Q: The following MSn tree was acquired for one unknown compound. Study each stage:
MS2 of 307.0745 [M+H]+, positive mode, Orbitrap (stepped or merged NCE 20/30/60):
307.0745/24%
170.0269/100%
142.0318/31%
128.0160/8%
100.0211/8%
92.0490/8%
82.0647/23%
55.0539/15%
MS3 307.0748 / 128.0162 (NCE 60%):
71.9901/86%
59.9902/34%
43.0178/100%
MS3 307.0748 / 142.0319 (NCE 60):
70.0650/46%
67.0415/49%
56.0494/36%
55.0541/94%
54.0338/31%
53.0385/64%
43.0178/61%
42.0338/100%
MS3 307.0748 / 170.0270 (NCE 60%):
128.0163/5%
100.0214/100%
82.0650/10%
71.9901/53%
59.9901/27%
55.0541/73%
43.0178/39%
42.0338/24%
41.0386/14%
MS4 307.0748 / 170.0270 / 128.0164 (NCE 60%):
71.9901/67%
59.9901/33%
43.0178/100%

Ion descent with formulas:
C14H15N2O4S+, minus C9H9NO3 gives C5H6NOS+
C14H15N2O4S+, minus C8H7NO3 gives C6H8NOS+
C14H15N2O4S+, minus C7H7NO2 gives C7H8NO2S+, minus C2H2O gives C5H6NOS+
Formula	C14H14N2O4S
Smiles	c1(C)nc(SCC(=O)Nc2ccc3c(c2)OCO3)oc1C
